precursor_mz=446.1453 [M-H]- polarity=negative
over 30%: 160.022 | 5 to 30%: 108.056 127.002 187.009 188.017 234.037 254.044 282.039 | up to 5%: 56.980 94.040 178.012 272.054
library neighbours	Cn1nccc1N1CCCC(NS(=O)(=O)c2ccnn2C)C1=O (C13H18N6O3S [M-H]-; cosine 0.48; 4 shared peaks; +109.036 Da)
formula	C24H22FN5OS
fragments	254.044 C15H9FNS-; 160.022 C9H6NS-; 127.002 C6H4FS-
smiles	O=C(Cc1c(Sc2cccc(F)c2)[nH]c2ccccc12)N1CCN(c2ncccn2)CC1
name	2-{2-[(3-FLUOROPHENYL)SULFANYL]-1H-INDOL-3-YL}-1-[4-(PYRIMIDIN-2-YL)PIPERAZIN-1-YL]ETHAN-1-ONE
instrument	Orbitrap ID-X
collision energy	60% (normalized)
